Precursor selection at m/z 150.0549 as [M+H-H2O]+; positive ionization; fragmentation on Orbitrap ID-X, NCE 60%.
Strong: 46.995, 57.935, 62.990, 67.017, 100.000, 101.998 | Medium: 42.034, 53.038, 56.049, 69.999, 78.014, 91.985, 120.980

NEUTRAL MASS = 167.0582
CANDIDATE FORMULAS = C8H9NO3 (-0.3 ppm), C6H11F2NS (+1.0 ppm)
FORMULA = C8H9NO3
SMILES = Cc1cc(=O)c(C(=O)O)cn1C
